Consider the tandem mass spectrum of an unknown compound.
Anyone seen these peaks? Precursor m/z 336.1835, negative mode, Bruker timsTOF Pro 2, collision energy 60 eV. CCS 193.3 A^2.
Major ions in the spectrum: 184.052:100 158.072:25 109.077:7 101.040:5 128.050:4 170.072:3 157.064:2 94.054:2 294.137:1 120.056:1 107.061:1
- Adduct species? [M-H]-
- Best-fit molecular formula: C19H23N5O
- Predicted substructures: amide; benzene ring; pyrazole
- SMILES: Cc1nn(C)c(C)c1C(=O)Nc1cc(-c2ccccc2)nn1C(C)C
